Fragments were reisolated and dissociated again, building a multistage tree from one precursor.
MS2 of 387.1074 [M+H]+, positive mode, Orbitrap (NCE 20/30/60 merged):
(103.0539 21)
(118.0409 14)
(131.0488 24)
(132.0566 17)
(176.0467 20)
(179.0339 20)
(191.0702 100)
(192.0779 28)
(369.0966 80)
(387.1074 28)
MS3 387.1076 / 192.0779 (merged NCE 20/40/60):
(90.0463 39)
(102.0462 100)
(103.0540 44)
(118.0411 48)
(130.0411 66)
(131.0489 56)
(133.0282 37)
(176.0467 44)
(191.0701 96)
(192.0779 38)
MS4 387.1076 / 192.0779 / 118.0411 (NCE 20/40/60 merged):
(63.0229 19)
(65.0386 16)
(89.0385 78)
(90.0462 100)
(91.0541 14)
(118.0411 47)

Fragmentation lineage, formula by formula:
C20H19O8+, minus C9H7O5 gives C11H12O3+, minus C3H6O2 gives C8H6O+
formula: C20H18O8
class: Lignans, neolignans and related compounds > Coumarinolignans
name: Moluccanin
smiles: COc1cc(C2Oc3cc4oc(=O)ccc4cc3OC2CO)cc(OC)c1O
